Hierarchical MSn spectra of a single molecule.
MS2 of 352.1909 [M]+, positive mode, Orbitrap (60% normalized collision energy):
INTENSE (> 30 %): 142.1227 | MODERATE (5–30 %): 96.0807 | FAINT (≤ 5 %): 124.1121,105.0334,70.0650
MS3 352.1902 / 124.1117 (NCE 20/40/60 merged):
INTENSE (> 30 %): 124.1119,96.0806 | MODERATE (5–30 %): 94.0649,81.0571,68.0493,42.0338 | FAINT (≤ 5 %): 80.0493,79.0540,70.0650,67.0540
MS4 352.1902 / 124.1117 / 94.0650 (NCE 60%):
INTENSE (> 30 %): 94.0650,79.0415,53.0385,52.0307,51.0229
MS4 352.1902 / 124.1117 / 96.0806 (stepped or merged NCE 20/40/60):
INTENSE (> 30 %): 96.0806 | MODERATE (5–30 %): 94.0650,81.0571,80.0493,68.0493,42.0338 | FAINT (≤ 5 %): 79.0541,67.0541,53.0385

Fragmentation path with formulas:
C22H26NO3+, minus C14H12O3 gives C8H14N+, minus C2H6 gives C6H8N+
C22H26NO3+, minus C14H12O3 gives C8H14N+, minus C2H4 gives C6H10N+
FORMULA	C22H26NO3+
CLASS	Benzenoids > Benzene and substituted derivatives > Diphenylmethanes
SMILES	C[N+]12CCC(CC1)C(OC(=O)C(O)(c1ccccc1)c1ccccc1)C2
